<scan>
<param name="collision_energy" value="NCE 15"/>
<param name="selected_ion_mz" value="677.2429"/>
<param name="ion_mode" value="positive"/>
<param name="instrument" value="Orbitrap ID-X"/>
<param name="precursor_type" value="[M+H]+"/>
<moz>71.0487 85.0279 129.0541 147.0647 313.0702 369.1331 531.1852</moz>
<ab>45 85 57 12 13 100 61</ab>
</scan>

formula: C33H40O15
neutral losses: C6H10O4 (an anhydro-deoxyhexose) to 531.1852
class: Flavonoid glycosides
np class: Shikimates and Phenylpropanoids > Flavonoids
groups: phenol, alcohol, methoxy, glycoside, benzene ring, prenyl
name: Icariin
smiles: COc1ccc(-c2oc3c(CC=C(C)C)c(OC4OC(CO)C(O)C(O)C4O)cc(O)c3c(=O)c2OC2OC(C)C(O)C(O)C2O)cc1
main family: Berberidaceae
